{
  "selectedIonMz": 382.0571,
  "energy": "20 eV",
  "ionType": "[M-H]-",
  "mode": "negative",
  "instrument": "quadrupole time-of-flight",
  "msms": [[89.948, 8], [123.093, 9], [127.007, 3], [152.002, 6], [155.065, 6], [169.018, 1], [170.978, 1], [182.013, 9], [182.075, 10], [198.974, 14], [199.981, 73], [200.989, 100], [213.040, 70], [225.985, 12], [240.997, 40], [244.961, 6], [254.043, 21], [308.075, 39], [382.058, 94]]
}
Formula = C15H18ClN5OS2
Fragments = 254.043 C10H12N3OS2-, 200.989 C7H6ClN2OS-, 198.974 C7H4ClN2OS-, 182.075 C8H12N3S-, 127.007 C5H4ClN2-
Groups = amide; thioether; pyridine; aryl chloride
Smiles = c1nc(NC(=O)CSc2nnc(NC3CCCCC3)s2)ccc1Cl
Name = N-(5-chloropyridin-2-yl)-2-{[5-(cyclohexylamino)-1,3,4-thiadiazol-2-yl]sulfanyl}acetamide
